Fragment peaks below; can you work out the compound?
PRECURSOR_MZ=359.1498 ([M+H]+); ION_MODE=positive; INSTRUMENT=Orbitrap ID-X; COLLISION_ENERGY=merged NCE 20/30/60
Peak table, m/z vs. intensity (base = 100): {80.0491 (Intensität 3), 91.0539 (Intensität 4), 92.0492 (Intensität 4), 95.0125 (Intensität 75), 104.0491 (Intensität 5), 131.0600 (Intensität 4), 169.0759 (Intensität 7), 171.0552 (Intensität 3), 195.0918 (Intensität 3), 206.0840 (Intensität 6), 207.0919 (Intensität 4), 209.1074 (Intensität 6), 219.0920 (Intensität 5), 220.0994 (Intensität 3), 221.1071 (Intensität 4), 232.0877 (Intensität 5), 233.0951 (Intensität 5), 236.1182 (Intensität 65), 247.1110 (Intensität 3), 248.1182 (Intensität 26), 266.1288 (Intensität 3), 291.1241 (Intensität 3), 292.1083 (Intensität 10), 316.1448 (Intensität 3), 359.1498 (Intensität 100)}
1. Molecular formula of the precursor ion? C21H19N4O2+
2. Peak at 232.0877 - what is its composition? C15H10N3+
3. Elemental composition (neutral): C21H18N4O2
4. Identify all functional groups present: amide, benzene ring, furan, pyrazole
5. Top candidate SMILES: C(=O)(c1ccco1)N1Cc2nn(-c3ccccc3C)c(-n3cccc3)c2C1
